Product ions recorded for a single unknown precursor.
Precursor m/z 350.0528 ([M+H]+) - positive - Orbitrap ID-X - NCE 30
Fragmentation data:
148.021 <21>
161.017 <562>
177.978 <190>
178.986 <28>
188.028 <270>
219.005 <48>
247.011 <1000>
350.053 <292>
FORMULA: C17H11N5S2
GROUPS: thioether, benzene ring, thiazole
SMILES: N1=C(c2ccccc2)CSc2nnc(-c3nc4ccccc4s3)n21
NAME: 2-(6-Phenyl-7H-1,2,4-triazolo[3,4-b][1,3,4]thiadiazin-3-yl)-1,3- benzothiazole
